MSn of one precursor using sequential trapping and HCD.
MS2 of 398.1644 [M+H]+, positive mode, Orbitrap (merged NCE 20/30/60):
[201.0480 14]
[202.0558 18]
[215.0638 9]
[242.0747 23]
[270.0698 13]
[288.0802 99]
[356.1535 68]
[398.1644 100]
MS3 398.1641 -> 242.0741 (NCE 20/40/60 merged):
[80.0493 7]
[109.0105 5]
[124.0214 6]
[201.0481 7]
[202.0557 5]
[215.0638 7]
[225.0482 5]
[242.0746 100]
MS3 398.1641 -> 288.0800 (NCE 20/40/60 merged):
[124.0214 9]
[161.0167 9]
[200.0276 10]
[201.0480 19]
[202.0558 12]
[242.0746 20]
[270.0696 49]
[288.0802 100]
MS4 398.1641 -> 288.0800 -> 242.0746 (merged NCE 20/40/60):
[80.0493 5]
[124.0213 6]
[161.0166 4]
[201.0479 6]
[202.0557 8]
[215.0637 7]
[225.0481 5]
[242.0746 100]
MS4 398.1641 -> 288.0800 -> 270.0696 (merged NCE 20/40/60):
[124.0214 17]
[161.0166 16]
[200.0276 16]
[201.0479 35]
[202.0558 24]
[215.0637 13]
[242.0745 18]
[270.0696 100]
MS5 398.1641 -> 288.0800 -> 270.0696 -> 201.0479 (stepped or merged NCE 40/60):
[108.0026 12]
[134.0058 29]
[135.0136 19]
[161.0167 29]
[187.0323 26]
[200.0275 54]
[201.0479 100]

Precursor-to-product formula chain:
C20H24N5O2S+ -(C7H12N2O2)-> C13H12N3S+
1. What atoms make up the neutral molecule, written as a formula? C20H23N5O2S
2. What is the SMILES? CC(=O)N1CCN(C(=O)c2cc(C(C)C)n(-c3nc4ccccc4s3)n2)CC1
